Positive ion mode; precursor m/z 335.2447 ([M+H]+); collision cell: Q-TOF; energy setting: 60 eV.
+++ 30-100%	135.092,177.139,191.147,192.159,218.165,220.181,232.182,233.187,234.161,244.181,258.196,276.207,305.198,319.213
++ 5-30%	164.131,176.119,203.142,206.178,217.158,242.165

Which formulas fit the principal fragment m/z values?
319.213 C17H27N4O2+, 244.181 C15H22N3+, 232.182 C14H22N3+, 218.165 C13H20N3+, 177.139 C11H17N2+
Annotate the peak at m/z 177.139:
C11H17N2+
Determine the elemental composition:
C18H30N4O2
Canonical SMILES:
COC1CC(C(N)=O)N(c2cc(C(C)(C)C)nc(C(C)(C)C)n2)C1
Which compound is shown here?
(2S,4S)-1-(2,6-di-tert-butylpyrimidin-4-yl)-4-methoxypyrrolidine-2-carboxamide
